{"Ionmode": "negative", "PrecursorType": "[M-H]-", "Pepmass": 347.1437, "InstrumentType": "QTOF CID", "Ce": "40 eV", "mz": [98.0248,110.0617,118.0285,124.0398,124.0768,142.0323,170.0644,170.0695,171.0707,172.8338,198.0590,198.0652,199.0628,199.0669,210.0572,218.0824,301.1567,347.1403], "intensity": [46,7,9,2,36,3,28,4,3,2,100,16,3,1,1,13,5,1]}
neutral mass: 348.1508
precursor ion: C18H23N2O3S-
fragments: 301.1567 C17H21N2O3-; 218.0824 C12H12NO3-; 198.0590 C9H12NO2S-; 170.0644 C8H12NOS-; 124.0768 C7H10NO-; 118.0285 C7H4NO-; 110.0617 C6H8NO-; 98.0248 C4H4NO2-
formula: C18H24N2O3S
rdbe: 8
groups: amide, lactam, methoxy, thioether, benzene ring
smiles: C1CC(NC(=O)C2CC(=O)N(Cc3ccc(OC)cc3)C2)CCS1
